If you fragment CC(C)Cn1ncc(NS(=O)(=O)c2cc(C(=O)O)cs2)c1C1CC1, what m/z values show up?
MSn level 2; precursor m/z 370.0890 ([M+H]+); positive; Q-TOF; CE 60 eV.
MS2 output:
large, > 30 %: 136.0877 [C7H10N3+] 95.0614 122.0720 [C6H8N3+] 108.0565 | medium, 5–30 %: 123.0795 105.0458 [C6H5N2+] 107.0491 110.9909 [C5H3OS+]
Ion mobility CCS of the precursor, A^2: 183.2
